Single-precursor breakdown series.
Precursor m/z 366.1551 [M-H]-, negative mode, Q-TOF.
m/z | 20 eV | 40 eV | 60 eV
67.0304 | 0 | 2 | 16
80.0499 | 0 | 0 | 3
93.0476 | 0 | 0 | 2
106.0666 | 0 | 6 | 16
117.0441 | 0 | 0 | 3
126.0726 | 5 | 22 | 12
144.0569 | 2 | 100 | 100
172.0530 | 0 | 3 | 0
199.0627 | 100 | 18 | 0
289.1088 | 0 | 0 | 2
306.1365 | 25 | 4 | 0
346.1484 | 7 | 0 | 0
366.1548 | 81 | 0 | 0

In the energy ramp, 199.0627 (C10H7N4O-) starts as the base peak and 144.0569 (C8H6N3-) ends as it.
Exercise: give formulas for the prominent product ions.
306.1365 C17H16N5O-; 199.0627 C10H7N4O-; 144.0569 C8H6N3-; 126.0726 C7H9FN-; 106.0666 C7H8N-; 67.0304 C3H3N2-
Which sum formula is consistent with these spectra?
C17H20F3N5O
Give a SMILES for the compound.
CC1(C)C(C(F)(F)F)CCN1C(=O)NCc1ccnc(-n2cccn2)c1
